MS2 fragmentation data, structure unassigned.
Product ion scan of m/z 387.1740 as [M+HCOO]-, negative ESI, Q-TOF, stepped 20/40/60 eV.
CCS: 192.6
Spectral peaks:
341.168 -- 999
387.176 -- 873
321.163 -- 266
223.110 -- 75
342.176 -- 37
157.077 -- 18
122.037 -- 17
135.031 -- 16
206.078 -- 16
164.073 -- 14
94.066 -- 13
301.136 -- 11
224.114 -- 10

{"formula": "C17H24F2N2O3", "smiles": "O=C(NC1CCC(F)(F)CC1)NC(C)c1ccc(OC)c(OC)c1"}
